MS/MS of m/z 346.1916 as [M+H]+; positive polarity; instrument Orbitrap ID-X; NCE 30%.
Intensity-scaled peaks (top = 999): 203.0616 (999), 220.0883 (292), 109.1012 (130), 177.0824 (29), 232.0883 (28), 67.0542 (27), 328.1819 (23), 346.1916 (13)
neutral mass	345.1853
fragments	220.0883 C11H11FN3O+, 203.0616 C11H8FN2O+, 109.1012 C8H13+
formula	C19H24FN3O2
rdbe	9
smiles	Cn1cc(-c2ccc(F)c(C(=O)NCC3(C)CCCCC3O)c2)cn1
